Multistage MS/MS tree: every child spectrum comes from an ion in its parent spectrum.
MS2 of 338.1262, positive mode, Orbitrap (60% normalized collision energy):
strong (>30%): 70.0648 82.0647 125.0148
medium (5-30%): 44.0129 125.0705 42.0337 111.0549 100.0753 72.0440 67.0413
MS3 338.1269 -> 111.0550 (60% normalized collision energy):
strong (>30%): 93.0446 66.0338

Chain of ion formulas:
C16H21ClN3O3+ -(C11H14ClNO2)-> C5H7N2O+
- Ionization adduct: [M+H]+
- Proposed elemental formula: C16H20ClN3O3
- What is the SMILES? c1ccc(CNC(=O)N2CCC3(CC2)NC(=O)C(C)O3)c(Cl)c1
